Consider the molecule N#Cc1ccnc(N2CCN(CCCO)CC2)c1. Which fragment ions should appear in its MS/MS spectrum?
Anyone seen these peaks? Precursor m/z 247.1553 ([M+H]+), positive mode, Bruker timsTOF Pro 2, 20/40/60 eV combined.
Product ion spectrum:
(76.0185 6) (102.0916 12) (103.0295 30) (119.0607 9) (120.0569 6) (146.0718 100) (172.0874 20) (247.1558 54)
